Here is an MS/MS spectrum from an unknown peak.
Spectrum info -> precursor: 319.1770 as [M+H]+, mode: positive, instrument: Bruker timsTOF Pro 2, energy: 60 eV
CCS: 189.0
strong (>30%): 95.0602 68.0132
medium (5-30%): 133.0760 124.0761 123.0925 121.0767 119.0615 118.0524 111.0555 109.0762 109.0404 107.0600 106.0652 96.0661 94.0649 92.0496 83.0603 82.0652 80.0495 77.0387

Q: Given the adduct [M+H]+, what is the neutral mass? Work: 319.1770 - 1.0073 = 318.1697 Da.
23 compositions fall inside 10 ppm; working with C16H22N4O3 (+1.7 ppm; RDBE 8).
Key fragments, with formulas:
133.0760 C8H9N2+, loss of C8H14N2O3
121.0767 C7H9N2+, loss of C9H14N2O3
118.0524 C7H6N2+, loss of C9H17N2O3
107.0600 C6H7N2+, loss of C10H16N2O3
95.0602 C5H7N2+, loss of C11H16N2O3
94.0649 C6H8N+, loss of C10H15N3O3
83.0603 C4H7N2+, loss of C12H16N2O3
80.0495 C5H6N+, loss of C11H17N3O3
68.0132 C3H2NO+, loss of C13H21N3O2
On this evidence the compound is 3-(butan-2-yl)-N-[(2R,3S)-2-(1-methyl-1H-pyrazol-4-yl)oxolan-3-yl]-1,2-oxazole-5-carboxamide (C16H22N4O3), SMILES CCC(C)c1cc(C(=O)NC2CCOC2c2cnn(C)c2)on1.
